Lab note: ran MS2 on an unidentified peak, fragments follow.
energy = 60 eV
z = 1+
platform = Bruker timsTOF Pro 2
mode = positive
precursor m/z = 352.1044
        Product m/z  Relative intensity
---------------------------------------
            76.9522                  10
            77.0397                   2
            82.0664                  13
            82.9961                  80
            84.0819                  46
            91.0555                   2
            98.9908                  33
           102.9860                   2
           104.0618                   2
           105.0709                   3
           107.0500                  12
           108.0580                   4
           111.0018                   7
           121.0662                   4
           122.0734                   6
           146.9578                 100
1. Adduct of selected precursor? [M+H]+
2. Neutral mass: 351.0963
3. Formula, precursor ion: C17H22NO3S2+
4. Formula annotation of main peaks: 146.9578 C4H3O2S2+, 122.0734 C8H10O+, 121.0662 C8H9O+, 108.0580 C7H8O+, 107.0500 C7H7O+, 84.0819 C5H10N+, 82.9961 C4H3S+, 82.0664 C5H8N+
5. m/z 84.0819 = C5H10N+
6. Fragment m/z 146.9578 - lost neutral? C13H19NO
7. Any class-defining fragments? 84.0819 = tetrahydropyridinium (piperidine type)
8. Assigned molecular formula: C17H21NO3S2
9. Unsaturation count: 8
10. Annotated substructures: sulfonamide; benzene ring; piperidine; thiophene
11. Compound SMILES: Cc1ccc(C)c(OC2CCN(S(=O)(=O)c3ccsc3)CC2)c1
